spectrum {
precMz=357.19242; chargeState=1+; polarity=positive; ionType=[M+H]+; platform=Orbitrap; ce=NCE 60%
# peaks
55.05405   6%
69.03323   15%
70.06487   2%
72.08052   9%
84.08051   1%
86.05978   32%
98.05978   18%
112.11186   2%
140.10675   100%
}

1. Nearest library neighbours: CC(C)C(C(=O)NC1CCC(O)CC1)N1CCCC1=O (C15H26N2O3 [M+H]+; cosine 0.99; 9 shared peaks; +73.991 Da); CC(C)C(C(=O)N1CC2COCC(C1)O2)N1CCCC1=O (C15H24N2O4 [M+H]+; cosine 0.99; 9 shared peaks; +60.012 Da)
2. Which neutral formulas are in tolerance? C19H24N4O3 (+0.9 ppm), C15H29FO8 (+1.4 ppm), C14H27F3N4OS (-1.8 ppm); 25 CHNOPSFCl formulas within 5 ppm
3. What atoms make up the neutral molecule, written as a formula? C19H24N4O3
4. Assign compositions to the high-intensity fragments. 140.10675 C8H14NO+, 98.05978 C5H8NO+, 86.05978 C4H8NO+, 72.08052 C4H10N+, 69.03323 C4H5O+, 55.05405 C4H7+
5. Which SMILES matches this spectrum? COc1ccccc1-c1cc(NC(=O)C(C(C)C)N2CCCC2=O)n[nH]1
